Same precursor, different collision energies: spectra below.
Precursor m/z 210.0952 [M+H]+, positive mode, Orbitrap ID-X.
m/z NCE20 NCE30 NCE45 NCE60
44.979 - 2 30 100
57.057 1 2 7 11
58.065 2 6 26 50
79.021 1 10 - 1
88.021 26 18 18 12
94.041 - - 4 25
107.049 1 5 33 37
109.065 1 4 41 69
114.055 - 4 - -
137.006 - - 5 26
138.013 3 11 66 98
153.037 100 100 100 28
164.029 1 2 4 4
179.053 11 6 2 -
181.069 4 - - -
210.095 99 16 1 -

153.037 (C8H9OS+) dominates at low energy and 44.979 (CHS+) at high energy.
{"fragments": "179.053 C10H11OS+; 153.037 C8H9OS+; 138.013 C7H6OS+; 137.006 C7H5OS+; 109.065 C7H9O+; 107.049 C7H7O+; 94.041 C6H6O+; 88.021 C3H6NS+", "formula": "C11H15NOS", "smiles": "COc1ccc2c(c1)CN(C)CCS2"}
